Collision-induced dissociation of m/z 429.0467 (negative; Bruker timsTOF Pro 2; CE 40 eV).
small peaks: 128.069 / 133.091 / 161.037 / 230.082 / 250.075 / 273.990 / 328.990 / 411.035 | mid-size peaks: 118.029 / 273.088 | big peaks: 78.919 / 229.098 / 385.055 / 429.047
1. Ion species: [M-H]-
2. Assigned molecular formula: C20H19BrN2O4
3. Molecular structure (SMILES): O=C(Nc1cccc(C(=O)N2CCC(C(=O)O)CC2)c1)c1cccc(Br)c1
4. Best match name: 1-[3-(3-bromobenzamido)benzoyl]piperidine-4-carboxylic acid
